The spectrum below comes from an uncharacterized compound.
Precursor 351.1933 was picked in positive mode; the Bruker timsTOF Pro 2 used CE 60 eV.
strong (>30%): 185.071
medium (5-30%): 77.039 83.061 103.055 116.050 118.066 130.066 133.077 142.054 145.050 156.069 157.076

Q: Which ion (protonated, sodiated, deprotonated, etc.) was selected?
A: [M+H]+
Q: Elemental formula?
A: C19H22N6O
Q: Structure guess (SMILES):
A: Cc1c(C(=O)N2CCNCC2c2nccn2C)cnn1-c1ccccc1
Q: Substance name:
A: 1-(5-methyl-1-phenyl-1H-pyrazole-4-carbonyl)-2-(1-methyl-1H-imidazol-2-yl)piperazine
